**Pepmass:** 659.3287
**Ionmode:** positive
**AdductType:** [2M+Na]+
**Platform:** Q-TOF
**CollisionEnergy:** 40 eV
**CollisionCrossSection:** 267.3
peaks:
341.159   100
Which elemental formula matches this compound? C16H22N4O3. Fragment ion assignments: 341.159 C16H22N4NaO3+.
